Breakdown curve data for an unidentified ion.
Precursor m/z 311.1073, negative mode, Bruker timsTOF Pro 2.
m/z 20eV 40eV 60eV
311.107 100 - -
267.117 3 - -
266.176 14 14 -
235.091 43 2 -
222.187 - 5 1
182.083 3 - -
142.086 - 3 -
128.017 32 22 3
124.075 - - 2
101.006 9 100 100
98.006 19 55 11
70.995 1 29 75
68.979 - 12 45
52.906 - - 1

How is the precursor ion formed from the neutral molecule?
[M-H]-
Identify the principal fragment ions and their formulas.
235.091 C12H15N2OS-, 128.017 C5H6NOS-, 98.006 C4H4NS-, 68.979 C3HS-
Predicted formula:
C14H20N2O4S
Translate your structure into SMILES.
COCc1ncsc1C(=O)NC1(C(=O)O)CCCCCC1
